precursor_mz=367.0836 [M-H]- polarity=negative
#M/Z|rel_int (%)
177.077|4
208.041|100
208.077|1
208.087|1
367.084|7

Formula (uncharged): C16H15F3N4OS. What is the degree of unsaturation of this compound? 10. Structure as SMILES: CCCc1cc(=O)nc2[nH]nc(SCc3cccc(C(F)(F)F)c3)n12. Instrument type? Orbitrap ID-X. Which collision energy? NCE 20.
